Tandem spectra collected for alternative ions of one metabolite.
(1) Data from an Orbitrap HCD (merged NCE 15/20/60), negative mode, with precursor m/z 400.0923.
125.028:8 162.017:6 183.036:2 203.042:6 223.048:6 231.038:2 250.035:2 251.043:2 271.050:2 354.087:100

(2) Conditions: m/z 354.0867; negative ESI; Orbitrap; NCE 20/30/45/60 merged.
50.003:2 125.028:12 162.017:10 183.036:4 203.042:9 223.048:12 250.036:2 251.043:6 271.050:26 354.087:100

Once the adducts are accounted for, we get 355.0941 from 400.0923 as [M+HCOO]-; 355.0940 from 354.0867 as [M-H]-.
Molecular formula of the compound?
C16H13F4N3O2
Major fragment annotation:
from the [M+HCOO]- precursor, 354.087 C16H12F4N3O2-, 223.048 C11H6F3N2-, 162.017 C6H3F3NO-
Canonical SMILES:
NC1(C(=O)Nc2ccc(Oc3ccc(C(F)(F)F)cn3)c(F)c2)CC1
